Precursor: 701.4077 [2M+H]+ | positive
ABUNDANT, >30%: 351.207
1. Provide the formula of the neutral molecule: C22H26N2O2
2. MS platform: Bruker timsTOF Pro 2
3. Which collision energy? 40 eV
4. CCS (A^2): 276.3
